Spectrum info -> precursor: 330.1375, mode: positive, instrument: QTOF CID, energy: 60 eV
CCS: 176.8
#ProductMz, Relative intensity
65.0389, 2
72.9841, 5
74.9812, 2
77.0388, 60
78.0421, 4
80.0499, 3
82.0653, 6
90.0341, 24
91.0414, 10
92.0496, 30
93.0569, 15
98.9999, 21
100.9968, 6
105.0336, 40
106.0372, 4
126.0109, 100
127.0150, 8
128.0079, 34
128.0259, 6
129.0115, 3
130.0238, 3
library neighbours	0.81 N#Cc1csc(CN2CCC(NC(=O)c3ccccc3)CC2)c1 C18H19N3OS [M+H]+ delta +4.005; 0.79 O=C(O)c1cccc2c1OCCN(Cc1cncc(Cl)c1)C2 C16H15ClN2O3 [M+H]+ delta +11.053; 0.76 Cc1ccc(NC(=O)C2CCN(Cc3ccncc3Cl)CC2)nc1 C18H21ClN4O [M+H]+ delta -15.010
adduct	[M+H]+
formula	C18H20ClN3O
fragments	126.0109 C6H5ClN+; 105.0336 C7H5O+; 93.0569 C6H7N+; 92.0496 C6H6N+; 91.0414 C6H5N+; 90.0341 C6H4N+; 82.0653 C5H8N+; 77.0388 C6H5+
diagnostic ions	105.0336 = benzoyl, 77.0388 = phenyl
smiles	N(C(=O)c1ccccc1)C1CCN(Cc2cnccc2Cl)CC1
name	N-{1-[(4-chloropyridin-3-yl)methyl]piperidin-4-yl}benzamide
